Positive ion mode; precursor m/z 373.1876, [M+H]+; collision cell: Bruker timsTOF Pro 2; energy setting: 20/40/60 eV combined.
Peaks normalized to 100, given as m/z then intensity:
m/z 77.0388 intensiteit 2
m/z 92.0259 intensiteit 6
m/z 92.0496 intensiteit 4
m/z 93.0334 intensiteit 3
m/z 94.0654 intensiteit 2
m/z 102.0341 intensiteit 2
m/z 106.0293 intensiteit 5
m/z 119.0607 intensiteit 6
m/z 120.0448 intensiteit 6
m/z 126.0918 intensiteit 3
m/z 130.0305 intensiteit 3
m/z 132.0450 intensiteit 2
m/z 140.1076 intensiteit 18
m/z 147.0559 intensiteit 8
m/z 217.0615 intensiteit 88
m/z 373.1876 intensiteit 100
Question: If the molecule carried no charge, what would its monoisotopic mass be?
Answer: 372.1798
Question: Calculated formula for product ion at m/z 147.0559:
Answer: C8H7N2O+
Question: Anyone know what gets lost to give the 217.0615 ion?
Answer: C8H16N2O
Question: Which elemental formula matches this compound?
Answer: C19H24N4O4
Question: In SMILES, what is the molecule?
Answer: Cc1nc(COc2cccc(C(=O)NCC3CN(C4CC4)CCO3)c2)no1
Question: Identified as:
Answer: N-[(4-cyclopropylmorpholin-2-yl)methyl]-3-[(5-methyl-1,2,4-oxadiazol-3-yl)methoxy]benzamide
